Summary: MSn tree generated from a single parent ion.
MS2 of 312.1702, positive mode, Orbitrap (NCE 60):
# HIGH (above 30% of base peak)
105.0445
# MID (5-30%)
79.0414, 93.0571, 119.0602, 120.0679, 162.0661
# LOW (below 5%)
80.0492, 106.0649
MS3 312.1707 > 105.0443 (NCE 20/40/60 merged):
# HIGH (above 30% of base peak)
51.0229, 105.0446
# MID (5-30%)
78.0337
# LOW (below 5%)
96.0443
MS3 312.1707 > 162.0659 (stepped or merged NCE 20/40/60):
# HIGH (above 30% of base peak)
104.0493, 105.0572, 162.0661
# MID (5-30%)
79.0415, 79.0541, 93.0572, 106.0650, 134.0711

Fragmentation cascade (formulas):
C18H22N3O2+ -(C12H17NO2)-> C6H5N2+
C18H22N3O2+ -(C10H14O)-> C8H8N3O+
adduct	[M+H]+
formula	C18H21N3O2
smiles	CC(C)(C)c1ccccc1OCC(=O)NN=Cc1ccncc1
name	2-(2-tert-butylphenoxy)-N'-(4-pyridinylmethylene)acetohydrazide
